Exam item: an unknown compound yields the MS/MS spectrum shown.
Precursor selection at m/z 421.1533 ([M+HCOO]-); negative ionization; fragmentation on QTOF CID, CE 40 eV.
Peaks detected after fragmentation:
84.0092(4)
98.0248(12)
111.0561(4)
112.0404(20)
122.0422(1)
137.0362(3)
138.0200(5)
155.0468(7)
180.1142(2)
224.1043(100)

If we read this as [M+HCOO]-, the neutral should be 421.1533 - 44.9982 = 376.1551 Da.
A 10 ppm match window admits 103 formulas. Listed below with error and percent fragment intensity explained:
C18H27ClF2N2S -0.2 ppm, 100%
C18H21FN4O4 +1.1 ppm, 100%
C15H22F2N4O5 -1.9 ppm, 100%
C14H20N10OS +2.3 ppm, 100%
C19H17FN8 -2.5 ppm, 100%
Equally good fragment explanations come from C18H21FN4O4 and C19H17FN8. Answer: C18H21FN4O4, with +1.1 ppm error and RDBE 10.
Here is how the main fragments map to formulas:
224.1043 C10H14N3O3-, loss of C9H8FNO3
155.0468 C6H7N2O3-, loss of C13H15FN2O3
138.0200 C6H4NO3-, loss of C13H18FN3O3
112.0404 C5H6NO2-, loss of C14H16FN3O4
98.0248 C4H4NO2-, loss of C15H18FN3O4
Substructure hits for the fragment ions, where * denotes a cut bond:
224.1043 *N1CCN(C(=O)CN2C(=O)CCC2=O)CC1
155.0468 *N(*)C(=O)CN1C(=O)CCC1=O
138.0200 *C(=O)CN1C(=O)CCC1=O
112.0404 *CN1C(=O)CCC1=O
What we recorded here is 4-[2-(2,5-dioxopyrrolidin-1-yl)acetyl]-N-[(4-fluorophenyl)methyl]piperazine-1-carboxamide, with formula C18H21FN4O4 and SMILES C1CN(C(=O)CN2C(=O)CCC2=O)CCN1C(=O)NCc1ccc(F)cc1.
